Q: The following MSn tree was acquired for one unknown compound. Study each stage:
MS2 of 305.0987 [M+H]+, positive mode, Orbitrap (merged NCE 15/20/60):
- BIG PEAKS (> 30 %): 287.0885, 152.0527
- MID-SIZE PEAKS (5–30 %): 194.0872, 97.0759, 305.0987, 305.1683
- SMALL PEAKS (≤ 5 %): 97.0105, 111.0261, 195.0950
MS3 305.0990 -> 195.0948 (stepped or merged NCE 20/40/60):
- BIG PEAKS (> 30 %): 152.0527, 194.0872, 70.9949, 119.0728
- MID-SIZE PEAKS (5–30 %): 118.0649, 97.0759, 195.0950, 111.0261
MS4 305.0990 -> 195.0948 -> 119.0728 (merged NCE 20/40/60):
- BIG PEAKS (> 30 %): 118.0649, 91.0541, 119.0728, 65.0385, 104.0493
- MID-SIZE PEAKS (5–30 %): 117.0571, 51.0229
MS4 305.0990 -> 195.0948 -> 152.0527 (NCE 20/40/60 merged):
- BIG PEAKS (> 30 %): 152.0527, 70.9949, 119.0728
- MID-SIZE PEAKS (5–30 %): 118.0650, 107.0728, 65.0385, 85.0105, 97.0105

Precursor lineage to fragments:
C12H21N2O3S2+ -(C2H6O3S)-> C10H15N2S+ -(C2H5N)-> C8H10NS+
Formula: C12H20N2O3S2
Smiles: CCS(=O)(=O)N1CCN(CC(O)c2cccs2)CC1
